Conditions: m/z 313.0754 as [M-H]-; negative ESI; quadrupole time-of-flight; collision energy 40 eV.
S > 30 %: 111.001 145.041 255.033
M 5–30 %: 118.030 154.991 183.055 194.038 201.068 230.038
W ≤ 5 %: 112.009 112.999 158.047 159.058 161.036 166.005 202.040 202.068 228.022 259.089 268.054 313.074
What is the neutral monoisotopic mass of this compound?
314.0822
What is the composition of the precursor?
C17H14ClN2O2-
Annotate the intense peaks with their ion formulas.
255.033 C14H8ClN2O-, 145.041 C8H5N2O-, 111.001 C6H4Cl-
Assigned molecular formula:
C17H15ClN2O2
Candidate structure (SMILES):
O=C(Nc1ccccc1C(=O)NC1CC1)c1ccc(Cl)cc1
